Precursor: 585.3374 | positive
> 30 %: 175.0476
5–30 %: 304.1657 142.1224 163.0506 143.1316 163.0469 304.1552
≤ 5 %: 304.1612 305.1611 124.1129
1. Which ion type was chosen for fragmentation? [2M+Na]+
2. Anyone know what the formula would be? C14H23N3O3
3. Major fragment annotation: 175.0476 C7H8N2NaO2+, 163.0506 C8H7N2O2+, 142.1224 C8H16NO+
4. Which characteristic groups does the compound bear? amide, alcohol, tertiary amine
5. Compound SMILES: Cc1cc(NC(=O)CCN(C)CC2(O)CCCC2)no1
6. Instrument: Bruker timsTOF Pro 2
7. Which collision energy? 60 eV
8. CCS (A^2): 254.6
